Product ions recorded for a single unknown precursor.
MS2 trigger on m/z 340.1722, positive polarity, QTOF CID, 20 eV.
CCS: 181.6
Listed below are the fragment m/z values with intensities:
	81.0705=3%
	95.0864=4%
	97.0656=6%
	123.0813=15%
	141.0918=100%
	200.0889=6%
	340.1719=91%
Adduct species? [M+H]+. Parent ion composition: C18H24F2NO3+. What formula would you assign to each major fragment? 200.0889 C10H12F2NO+; 141.0918 C8H13O2+; 97.0656 C6H9O+; 95.0864 C7H11+. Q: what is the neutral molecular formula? C18H23F2NO3. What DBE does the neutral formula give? 7. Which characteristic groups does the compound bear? amide, benzene ring. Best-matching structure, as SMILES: O=C(CCC1CCCCO1)N1CCCc2cc(OC(F)F)ccc21.
